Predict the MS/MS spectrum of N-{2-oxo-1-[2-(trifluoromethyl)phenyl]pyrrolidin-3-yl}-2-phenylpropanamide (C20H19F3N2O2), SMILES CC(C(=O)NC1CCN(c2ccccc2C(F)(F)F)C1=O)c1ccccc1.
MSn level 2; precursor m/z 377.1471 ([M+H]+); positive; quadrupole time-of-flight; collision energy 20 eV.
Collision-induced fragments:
Strong (> 30 %) at m/z 245.090.
Medium (5–30 %) at m/z 105.070,359.138,377.149.
Weak (≤ 5 %) at m/z 174.053,225.084,229.071,255.075.
